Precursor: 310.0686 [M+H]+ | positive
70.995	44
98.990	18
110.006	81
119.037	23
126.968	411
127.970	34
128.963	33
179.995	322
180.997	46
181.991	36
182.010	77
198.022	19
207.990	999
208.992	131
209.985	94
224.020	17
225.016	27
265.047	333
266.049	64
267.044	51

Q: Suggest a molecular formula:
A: C13H15N3O2S2
Q: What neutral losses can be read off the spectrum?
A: CH3NO (formamide (or NH3 + CO)) to 265.047
Q: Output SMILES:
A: Cc1nc(-c2ccsc2)sc1C(=O)NC(C)(C)C(N)=O
Q: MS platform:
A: Bruker timsTOF Pro 2
Q: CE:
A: 40 eV
Q: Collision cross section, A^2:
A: 173.4
